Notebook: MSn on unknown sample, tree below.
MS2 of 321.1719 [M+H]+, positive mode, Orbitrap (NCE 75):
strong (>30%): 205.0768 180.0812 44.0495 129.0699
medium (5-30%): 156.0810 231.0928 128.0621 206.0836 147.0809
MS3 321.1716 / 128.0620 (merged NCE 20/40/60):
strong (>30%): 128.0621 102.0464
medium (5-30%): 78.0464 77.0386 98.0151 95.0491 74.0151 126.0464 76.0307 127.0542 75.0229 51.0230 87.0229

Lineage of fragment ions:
C19H21N4O+, minus C9H13N4O gives C10H8+
{"formula": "C19H20N4O", "name": "Niraparib", "smiles": "NC(=O)c1cccc2cn(-c3ccc(C4CCCNC4)cc3)nc12"}
